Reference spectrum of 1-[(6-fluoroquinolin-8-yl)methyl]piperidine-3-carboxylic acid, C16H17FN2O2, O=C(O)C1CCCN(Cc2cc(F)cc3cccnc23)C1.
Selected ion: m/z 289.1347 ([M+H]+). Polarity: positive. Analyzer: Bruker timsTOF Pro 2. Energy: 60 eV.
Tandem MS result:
M/Z: 107.030,113.039,133.045,134.041,140.050,158.041,159.048,160.056
Relative: 4,5,48,20,31,3,19,100
